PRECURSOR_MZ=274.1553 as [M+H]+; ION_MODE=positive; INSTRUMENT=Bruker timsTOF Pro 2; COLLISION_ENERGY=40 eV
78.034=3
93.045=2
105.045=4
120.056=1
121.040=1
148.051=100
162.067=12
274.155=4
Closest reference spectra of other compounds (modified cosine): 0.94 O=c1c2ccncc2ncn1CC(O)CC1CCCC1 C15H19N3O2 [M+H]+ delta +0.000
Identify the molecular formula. C15H19N3O2
Putative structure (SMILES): CC1CCC(O)(Cn2cnc3cnccc3c2=O)CC1
